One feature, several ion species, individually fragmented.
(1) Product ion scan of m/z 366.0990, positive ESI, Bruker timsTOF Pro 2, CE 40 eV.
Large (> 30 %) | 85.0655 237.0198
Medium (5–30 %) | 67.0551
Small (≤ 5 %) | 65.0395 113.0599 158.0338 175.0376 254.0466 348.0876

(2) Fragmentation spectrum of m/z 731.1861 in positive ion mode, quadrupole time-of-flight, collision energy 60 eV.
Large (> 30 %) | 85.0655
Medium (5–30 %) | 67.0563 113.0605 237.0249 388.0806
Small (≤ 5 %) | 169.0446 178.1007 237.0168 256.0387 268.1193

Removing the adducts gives 365.0917 from 366.0990 as [M+H]+; 365.0894 from 731.1861 as [2M+H]+.
formula	C15H18F3NO4S
fragments	from the [M+H]+ precursor, 237.0198 C9H8F3O2S+; 158.0338 C8H5F3+; 85.0655 C5H9O+; 67.0551 C5H7+
smiles	CS(=O)(=O)c1cc(CNC(=O)C2CCOCC2)cc(C(F)(F)F)c1
